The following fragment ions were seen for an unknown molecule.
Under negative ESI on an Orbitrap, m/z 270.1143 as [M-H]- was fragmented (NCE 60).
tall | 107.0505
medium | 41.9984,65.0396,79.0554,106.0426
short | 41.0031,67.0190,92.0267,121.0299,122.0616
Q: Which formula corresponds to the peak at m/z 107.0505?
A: C7H7O-
Q: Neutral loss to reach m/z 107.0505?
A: C9H9NO2
Q: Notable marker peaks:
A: 41.9984 = cyanate
Q: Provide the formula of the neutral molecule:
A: C16H17NO3
Q: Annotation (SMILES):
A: COc1cccc(CNC(=O)Cc2cccc(O)c2)c1
